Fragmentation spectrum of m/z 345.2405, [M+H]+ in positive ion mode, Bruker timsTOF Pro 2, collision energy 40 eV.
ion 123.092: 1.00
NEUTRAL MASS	344.2325
FORMULA	C18H28N6O
FRAGMENTS	123.092 C7H11N2+
SMILES	CCN1C(=O)CC(CNCc2c(C)nn(C)c2C)C1c1nccn1C
